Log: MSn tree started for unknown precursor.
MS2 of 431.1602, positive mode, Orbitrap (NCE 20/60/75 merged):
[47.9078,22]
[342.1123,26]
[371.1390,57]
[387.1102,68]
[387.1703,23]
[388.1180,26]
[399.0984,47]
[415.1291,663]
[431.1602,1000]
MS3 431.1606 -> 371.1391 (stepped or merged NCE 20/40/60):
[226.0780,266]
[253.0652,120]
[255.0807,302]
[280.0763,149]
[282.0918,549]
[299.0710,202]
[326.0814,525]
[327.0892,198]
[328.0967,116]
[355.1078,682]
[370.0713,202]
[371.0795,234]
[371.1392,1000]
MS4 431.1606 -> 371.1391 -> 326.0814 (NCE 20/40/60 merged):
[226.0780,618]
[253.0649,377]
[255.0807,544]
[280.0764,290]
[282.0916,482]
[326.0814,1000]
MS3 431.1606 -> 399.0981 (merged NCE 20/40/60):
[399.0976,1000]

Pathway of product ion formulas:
C25H23N2O5+ -(C2H4O2)-> C23H19N2O3+ -(C2H7N)-> C21H12NO3+
C25H23N2O5+ -(C2H8)-> C23H15N2O5+
1. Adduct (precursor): [M+H]+
2. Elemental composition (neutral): C25H22N2O5
3. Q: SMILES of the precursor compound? OC(=O)c1ccc2c(c1)C(=O)OC21c2ccc(N(C)C)cc2Oc2cc(N(C)C)ccc21
